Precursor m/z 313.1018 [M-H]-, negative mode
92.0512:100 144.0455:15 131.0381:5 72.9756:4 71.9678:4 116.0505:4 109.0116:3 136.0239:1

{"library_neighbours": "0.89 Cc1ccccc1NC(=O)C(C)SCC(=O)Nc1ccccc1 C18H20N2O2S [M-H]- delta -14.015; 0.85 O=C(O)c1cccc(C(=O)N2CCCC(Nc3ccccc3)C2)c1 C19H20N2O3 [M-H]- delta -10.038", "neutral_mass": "314.1089", "candidate_formulas": "C17H18N2O2S (+0.6 ppm), C9H17ClF2N6O2 (+6.7 ppm), C11H23ClN2O4S (+7.5 ppm), C14H19ClF4O (+9.6 ppm); 53 CHNOPSFCl formulas within 10 ppm", "formula": "C17H18N2O2S", "smiles": "CC(SCC(=O)Nc1ccccc1)C(=O)Nc1ccccc1", "instrument": "Bruker timsTOF Pro 2", "collision_energy": "60 eV", "ccs": "174.9"}
